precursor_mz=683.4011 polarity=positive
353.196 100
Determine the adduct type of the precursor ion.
[2M+Na]+
Exact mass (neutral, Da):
330.2056
Formula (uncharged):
C18H26N4O2
Parent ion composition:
C36H52N8NaO4+
Which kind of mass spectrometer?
Bruker timsTOF Pro 2
CE:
20/40/60 eV combined
Collision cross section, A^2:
258.7
